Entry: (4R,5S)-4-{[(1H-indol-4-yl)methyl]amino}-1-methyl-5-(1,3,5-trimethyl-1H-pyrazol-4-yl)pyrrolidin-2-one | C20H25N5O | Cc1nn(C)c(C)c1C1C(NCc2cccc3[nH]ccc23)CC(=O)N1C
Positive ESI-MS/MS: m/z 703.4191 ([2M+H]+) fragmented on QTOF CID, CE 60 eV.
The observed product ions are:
**abundant** 130.0655 [C9H8N+]
**less abundant** 175.0850 [C10H11N2O+]; 103.0536
**low abundance** 132.0664 [C8H8N2+]
